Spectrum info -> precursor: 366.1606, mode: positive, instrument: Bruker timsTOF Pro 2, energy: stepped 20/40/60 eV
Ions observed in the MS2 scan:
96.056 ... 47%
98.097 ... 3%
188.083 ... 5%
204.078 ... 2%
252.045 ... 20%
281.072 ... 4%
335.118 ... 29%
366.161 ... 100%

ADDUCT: [M+H]+
NEUTRAL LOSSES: CH5N (methylamine) to 335.118
FORMULA: C16H23N5O3S
SMILES: CNCC1CCCN1S(=O)(=O)c1ccc(OCc2ncnn2C)cc1
